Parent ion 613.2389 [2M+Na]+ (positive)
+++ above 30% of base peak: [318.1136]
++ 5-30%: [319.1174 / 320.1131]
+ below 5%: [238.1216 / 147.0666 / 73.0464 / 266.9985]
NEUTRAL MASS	295.1242
FORMULA	C15H21NO3S
PRECURSOR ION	C30H42N2NaO6S2+
FRAGMENTS	318.1136 C15H21NNaO3S+
INSTRUMENT	Bruker timsTOF Pro 2
COLLISION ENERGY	60 eV
CCS	233.0
